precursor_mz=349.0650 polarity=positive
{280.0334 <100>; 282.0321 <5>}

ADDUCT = [M+H]+
FORMULA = C15H17BrN4O
GROUPS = amide, benzene ring, pyrrolidine, aryl bromide
SMILES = O=C(Cc1ccccc1Br)N1CCCC1Cn1ccnn1
INSTRUMENT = Bruker timsTOF Pro 2
COLLISION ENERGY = 20 eV
CCS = 240.8
